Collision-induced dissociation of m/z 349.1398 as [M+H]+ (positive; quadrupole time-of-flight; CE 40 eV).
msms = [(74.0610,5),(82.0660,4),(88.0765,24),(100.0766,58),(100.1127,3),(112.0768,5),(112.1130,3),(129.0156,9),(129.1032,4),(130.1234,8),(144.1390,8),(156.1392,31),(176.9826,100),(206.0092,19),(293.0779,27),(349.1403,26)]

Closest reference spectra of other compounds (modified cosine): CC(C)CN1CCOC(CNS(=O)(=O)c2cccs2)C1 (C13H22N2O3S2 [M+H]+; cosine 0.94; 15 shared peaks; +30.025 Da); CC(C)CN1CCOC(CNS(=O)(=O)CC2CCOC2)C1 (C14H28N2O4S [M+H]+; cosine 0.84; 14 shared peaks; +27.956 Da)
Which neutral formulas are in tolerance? C15H22F2N2O3S (+1.7 ppm), C16H25ClO6 (-4.1 ppm), C8H19F3N8O2S (+6.2 ppm); 86 CHNOPSFCl formulas within 10 ppm
What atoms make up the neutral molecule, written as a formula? C15H22F2N2O3S
Peak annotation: 176.9826 C6H3F2O2S+, 156.1392 C9H18NO+, 100.0766 C5H10NO+
What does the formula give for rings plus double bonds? 5
Report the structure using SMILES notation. Fc1cccc(F)c1S(=O)(=O)NCC1CN(CC(C)C)CCO1
